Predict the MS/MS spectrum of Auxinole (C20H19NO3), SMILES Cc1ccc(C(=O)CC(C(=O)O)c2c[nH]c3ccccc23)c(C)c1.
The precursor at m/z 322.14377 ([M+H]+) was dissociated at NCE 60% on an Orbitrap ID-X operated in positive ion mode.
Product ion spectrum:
79.05398 [5]  93.05708 [3]  103.05406 [3]  105.06969 [46]  107.08530 [3]  118.06497 [7]  123.08032 [12]  128.04939 [4]  132.04436 [17]  133.06468 [100]  146.06003 [31]  174.05527 [8]
